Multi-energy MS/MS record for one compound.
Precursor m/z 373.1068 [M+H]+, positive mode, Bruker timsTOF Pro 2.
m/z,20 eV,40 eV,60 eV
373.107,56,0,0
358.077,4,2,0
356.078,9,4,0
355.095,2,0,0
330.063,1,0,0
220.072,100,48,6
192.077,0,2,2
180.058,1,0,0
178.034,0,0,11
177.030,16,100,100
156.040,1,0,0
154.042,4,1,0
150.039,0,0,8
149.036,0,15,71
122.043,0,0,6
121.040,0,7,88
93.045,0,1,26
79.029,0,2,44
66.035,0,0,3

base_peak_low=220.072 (C10H10N3O3+); base_peak_high=177.030 (C8H5N2O3+)
formula: C18H17ClN4O3
smiles: O=C1COc2ncc(C(=O)N3CCNC(c4ccccc4Cl)C3)cc2N1
